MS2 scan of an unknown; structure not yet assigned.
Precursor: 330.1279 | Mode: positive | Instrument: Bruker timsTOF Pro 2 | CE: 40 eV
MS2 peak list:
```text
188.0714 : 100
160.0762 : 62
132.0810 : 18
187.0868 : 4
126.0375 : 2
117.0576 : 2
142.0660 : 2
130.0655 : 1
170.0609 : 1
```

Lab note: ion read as [M+H]+, so M = 330.1279 - 1.0073 = 329.1206 Da.
Candidates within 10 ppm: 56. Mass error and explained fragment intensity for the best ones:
C10H19N9S2 +0.4 ppm, 100%
C17H19N3O2S +2.5 ppm, 100%
C12H20ClN7S +5.1 ppm, 100%
Fragments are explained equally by C17H19N3O2S and C10H19N9S2; identified formula C17H19N3O2S (+2.5 ppm, RDBE 10).
Fragment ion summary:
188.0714 C11H10NO2+, loss of C6H10N2S
187.0868 C11H11N2O+, loss of C6H9NOS
160.0762 C10H10NO+, loss of C7H10N2OS
132.0810 C9H10N+, loss of C8H10N2O2S
Annotation: Cc1cnc(C(C)NC(=O)c2ccccc2N2CCCC2=O)s1, C17H19N3O2S
